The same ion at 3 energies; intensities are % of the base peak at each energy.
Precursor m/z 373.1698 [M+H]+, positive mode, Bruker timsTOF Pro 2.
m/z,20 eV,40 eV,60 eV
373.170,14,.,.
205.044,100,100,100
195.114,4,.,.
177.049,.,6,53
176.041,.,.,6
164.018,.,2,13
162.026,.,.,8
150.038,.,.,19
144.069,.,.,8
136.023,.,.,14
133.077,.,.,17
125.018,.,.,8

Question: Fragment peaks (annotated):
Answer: 205.044 C10H9N2OS+; 177.049 C9H9N2S+; 133.077 C8H9N2+
Question: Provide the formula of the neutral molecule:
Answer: C19H24N4O2S
Question: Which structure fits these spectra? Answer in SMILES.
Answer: Cc1cc(C(=O)N2CCC3(CCN(C)C3=O)CC2)c(C)n1-c1nccs1
